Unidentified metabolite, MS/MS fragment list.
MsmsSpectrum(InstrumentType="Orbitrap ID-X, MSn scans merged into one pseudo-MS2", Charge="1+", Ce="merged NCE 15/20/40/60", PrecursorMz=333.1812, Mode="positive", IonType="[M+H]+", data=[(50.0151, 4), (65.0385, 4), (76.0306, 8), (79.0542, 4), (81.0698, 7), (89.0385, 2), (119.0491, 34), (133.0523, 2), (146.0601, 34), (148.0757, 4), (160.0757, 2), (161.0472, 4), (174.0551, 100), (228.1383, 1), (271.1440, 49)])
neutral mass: 332.1736
precursor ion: C18H25N2O4+
fragments: 271.1440 C16H19N2O2+; 174.0551 C10H8NO2+; 161.0472 C9H7NO2+; 148.0757 C9H10NO+; 146.0601 C9H8NO+; 81.0698 C6H9+; 79.0542 C6H7+; 65.0385 C5H5+
formula: C18H24N2O4
rdbe: 8
smiles: COc1ccc2cc(C(=O)NCC3(OCCO)CCCC3)[nH]c2c1
